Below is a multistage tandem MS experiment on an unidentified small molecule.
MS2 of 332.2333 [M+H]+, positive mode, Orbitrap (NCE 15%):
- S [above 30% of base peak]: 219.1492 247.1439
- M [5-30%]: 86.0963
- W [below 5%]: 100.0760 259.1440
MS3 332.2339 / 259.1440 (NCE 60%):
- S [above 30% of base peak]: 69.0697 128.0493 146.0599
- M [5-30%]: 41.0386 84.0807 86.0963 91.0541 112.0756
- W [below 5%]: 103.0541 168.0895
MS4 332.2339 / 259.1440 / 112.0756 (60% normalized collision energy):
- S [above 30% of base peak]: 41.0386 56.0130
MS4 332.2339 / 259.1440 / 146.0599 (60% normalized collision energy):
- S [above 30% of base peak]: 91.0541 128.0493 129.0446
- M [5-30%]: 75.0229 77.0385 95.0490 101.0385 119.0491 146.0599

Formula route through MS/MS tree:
C19H30N3O2+, minus C4H11N gives C15H19N2O2+, minus C9H9NO gives C6H10NO+
C19H30N3O2+, minus C4H11N gives C15H19N2O2+, minus C6H11NO gives C9H8NO+
1. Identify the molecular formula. C19H29N3O2
2. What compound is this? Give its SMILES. CCN(CC)C(=O)NC(Cc1ccccc1)C(=O)N1CCCCC1
